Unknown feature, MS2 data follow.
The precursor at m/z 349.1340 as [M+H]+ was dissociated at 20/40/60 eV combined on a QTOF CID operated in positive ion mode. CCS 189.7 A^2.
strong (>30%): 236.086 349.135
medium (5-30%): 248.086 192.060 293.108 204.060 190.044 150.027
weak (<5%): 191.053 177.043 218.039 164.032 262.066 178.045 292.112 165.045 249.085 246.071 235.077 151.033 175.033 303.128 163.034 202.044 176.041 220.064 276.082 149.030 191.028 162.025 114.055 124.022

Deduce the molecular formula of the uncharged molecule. C16H20N4O3S
Functional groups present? amide; aniline nitrogen; benzene ring; morpholine; thiazole
SMILES: CCC(=O)NCC(=O)Nc1ccc2nc(N3CCOCC3)sc2c1
What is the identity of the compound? N-({[2-(morpholin-4-yl)-1,3-benzothiazol-6-yl]carbamoyl}methyl)propanamide
